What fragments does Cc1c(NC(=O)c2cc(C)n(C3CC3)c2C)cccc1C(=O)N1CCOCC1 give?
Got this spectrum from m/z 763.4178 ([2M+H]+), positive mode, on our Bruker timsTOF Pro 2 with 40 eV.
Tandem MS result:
382.212 100
136.112 13
295.144 13
162.091 4
